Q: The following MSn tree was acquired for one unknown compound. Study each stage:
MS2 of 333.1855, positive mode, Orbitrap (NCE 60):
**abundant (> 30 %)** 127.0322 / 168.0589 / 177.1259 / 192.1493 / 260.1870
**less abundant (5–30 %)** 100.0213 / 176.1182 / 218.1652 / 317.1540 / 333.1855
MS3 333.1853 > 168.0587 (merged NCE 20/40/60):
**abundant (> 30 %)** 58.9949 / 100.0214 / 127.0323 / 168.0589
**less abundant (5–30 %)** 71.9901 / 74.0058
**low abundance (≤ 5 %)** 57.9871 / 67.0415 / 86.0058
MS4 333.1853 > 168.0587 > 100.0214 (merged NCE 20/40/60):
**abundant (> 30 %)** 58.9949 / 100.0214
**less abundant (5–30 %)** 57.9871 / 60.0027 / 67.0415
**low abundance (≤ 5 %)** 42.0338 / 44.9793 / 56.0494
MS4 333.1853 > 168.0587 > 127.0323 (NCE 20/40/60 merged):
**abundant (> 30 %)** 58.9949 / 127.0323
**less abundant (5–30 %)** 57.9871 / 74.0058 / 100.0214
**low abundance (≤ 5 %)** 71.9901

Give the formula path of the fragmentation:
C16H25N6S+ -(C9H15N3)-> C7H10N3S+ -(C2H3N)-> C5H7N2S+
1. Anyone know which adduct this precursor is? [M+H]+
2. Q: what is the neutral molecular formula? C16H24N6S
3. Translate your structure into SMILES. Cc1nc(N2CCN(c3nc(C)ns3)CC2)cc(C(C)(C)C)n1
